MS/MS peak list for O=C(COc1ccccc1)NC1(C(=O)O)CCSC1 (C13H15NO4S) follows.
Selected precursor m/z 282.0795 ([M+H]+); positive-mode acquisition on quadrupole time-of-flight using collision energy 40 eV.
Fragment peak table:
77.039 <100.0> = C6H5+
79.054 <38.1> = C6H7+
85.011 <30.2> = C4H5S+
86.007 <2.4> = C3H4NS+
87.026 <17.3> = C4H7S+
102.037 <13.1> = C4H8NS+
107.050 <84.0> = C7H7O+
114.038 <28.9> = C5H8NS+
131.017 <9.6> = C5H7O2S+
Ion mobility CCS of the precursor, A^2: 161.1
